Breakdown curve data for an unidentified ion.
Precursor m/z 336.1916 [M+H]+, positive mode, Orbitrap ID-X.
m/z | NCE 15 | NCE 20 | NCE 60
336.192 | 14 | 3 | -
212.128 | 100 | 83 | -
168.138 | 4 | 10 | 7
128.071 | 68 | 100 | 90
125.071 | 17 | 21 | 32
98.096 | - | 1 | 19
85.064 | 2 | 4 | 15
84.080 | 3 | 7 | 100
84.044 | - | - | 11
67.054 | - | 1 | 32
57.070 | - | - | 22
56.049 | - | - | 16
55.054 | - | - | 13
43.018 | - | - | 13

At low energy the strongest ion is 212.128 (C11H18NO3+), but at high energy 84.080 (C5H10N+) outgrows it.
1. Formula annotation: C17H25N3O4
2. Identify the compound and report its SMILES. Cc1cc(OC2CCCN(C(=O)OC3CCOCC3)C2)nc(C)n1
